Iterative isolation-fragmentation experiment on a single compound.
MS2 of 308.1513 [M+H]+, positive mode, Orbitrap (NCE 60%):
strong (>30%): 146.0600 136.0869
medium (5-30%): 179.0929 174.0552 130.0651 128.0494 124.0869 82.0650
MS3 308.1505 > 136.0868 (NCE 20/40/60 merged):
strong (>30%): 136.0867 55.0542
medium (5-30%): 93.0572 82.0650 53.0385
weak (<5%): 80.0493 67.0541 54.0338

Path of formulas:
C17H18N5O+ -(C10H8N2O)-> C7H10N3+
Formula	C17H17N5O
Smiles	O=C(NCc1nnc2n1CCCC2)c1ccc2ccccc2n1
